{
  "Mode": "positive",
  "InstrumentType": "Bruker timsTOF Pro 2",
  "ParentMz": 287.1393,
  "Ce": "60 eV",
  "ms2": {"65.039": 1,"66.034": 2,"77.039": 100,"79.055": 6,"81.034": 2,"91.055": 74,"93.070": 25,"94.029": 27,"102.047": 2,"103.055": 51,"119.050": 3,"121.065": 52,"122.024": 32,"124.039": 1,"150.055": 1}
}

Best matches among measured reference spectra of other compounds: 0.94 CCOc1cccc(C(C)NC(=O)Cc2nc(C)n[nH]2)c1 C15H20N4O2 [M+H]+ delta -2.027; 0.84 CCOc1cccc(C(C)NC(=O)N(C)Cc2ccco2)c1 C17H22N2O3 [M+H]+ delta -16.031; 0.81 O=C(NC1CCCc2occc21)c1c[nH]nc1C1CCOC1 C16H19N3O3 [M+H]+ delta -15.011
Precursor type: [M+H]+
Which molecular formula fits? C16H18N2O3
Ring/double-bond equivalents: 9
Resolved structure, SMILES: O=C(NC1CCCc2occc21)c1cccnc1OCC
